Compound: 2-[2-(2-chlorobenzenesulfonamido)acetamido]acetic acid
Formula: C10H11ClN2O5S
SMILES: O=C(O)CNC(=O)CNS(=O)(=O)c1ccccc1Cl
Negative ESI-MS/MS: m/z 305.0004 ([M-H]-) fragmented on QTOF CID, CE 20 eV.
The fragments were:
98.930 0.07
111.001 0.10
129.031 0.19
174.963 1.00
305.001 0.08
Ion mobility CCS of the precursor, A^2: 158.7
